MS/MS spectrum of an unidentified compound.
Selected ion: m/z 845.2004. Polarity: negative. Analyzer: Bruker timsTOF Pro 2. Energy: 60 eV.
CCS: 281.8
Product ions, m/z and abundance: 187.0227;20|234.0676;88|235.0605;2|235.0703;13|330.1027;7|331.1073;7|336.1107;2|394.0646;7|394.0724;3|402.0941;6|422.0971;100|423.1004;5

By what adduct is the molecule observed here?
[2M-H]-
Which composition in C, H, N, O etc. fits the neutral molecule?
C22H18FN3O3S
What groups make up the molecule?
amide; sulfone; benzene ring; imidazole; aryl fluoride
Best-matching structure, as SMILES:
c1ccc2nc(-c3ccc(NC(=O)c4cc(S(=O)(=O)CC)ccc4F)cc3)[nH]c2c1
